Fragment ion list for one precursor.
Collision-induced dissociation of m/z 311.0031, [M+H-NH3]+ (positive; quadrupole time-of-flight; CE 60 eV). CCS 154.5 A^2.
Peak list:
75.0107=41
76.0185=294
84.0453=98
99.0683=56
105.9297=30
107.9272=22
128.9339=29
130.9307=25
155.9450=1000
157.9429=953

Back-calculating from [M+H-NH3]+, 311.0031 + 16.0193 yields a neutral mass of 327.0224 Da.
The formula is C12H14BrN3O3 (+1.6 ppm, RDBE 7).
So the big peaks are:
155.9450 C5H3BrN+, loss of C7H9NO3
99.0683 C5H9NO+, loss of C7H3BrNO2
84.0453 C4H6NO+, loss of C8H6BrNO2
76.0185 C5H2N+, loss of C7H10BrNO3
75.0107 C5HN+, loss of C7H11BrNO3
The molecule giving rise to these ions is CC1OCCN(C(=O)c2ccc(Br)cn2)C1C(N)=O (C12H14BrN3O3).
Configuration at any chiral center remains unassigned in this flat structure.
